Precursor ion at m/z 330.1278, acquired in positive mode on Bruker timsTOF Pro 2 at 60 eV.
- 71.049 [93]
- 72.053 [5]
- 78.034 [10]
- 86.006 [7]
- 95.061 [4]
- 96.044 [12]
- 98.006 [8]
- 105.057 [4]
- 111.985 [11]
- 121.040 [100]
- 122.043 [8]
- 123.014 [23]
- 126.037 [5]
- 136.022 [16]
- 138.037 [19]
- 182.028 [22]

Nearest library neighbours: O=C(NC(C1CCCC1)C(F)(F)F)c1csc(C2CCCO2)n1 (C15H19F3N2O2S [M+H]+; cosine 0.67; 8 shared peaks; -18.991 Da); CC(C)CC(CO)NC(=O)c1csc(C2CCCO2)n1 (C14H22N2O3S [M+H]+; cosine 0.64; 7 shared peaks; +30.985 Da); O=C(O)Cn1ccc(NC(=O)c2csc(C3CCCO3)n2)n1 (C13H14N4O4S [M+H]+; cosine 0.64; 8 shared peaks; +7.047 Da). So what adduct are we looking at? [M+H]+. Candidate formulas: C17H19N3O2S (+2.2 ppm), C14H23ClF3NS (+4.1 ppm), C14H23N3O2S2 (-8.0 ppm); 54 CHNOPSFCl formulas within 10 ppm. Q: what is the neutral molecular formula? C17H19N3O2S. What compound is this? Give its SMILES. N(CC1CC1)(C(=O)c1csc(C2CCCO2)n1)c1cccnc1.
